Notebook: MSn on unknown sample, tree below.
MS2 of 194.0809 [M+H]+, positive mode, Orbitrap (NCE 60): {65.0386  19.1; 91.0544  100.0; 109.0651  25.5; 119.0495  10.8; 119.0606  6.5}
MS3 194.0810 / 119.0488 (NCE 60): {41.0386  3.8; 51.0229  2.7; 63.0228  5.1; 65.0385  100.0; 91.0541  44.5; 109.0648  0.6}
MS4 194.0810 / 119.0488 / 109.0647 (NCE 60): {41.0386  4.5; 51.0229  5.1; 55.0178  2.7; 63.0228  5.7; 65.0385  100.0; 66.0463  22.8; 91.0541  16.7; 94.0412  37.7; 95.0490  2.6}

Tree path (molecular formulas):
C10H12NO3+, minus C2H5NO2 gives C8H7O+
Formula: C10H11NO3
Class: Organic acids and derivatives > Carboxylic acids and derivatives
Smiles: Cc1cccc(C(=O)NCC(=O)O)c1
Name: 3-Methylhippuric acid
